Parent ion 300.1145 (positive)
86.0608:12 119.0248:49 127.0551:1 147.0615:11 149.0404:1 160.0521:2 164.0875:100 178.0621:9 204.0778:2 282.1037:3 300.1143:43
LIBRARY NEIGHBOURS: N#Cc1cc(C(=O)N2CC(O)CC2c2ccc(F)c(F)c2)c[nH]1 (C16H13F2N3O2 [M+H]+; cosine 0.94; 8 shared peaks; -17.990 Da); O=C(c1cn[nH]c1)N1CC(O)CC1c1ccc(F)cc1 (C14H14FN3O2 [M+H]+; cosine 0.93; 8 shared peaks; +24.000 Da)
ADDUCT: [M+H]+
FORMULA: C16H14FN3O2
NAME: 4-[2-(4-fluorophenyl)-4-hydroxypyrrolidine-1-carbonyl]-1H-pyrrole-2-carbonitrile
SMILES: N#Cc1cc(C(=O)N2CC(O)CC2c2ccc(F)cc2)c[nH]1
INSTRUMENT: Bruker timsTOF Pro 2
COLLISION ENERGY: 20 eV
CCS: 171.4
